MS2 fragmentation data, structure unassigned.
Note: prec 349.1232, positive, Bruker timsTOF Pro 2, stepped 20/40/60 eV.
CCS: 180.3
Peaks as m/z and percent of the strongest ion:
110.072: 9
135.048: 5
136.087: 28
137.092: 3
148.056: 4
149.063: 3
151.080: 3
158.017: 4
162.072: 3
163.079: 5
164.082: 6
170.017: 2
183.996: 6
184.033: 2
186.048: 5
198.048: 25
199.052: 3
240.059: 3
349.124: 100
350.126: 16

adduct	[M+H]+
neutral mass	348.1153
precursor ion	C17H19ClFN4O+
fragments	198.048 C10H10ClFN+; 183.996 C8H4ClFNO+; 164.082 C8H10N3O+; 136.087 C7H10N3+; 110.072 C5H8N3+
formula	C17H18ClFN4O
groups	amide; benzene ring; aryl fluoride; aryl chloride
smiles	Cc1nc2n(n1)CC(C(=O)N1CCCc3c(Cl)ccc(F)c31)CC2
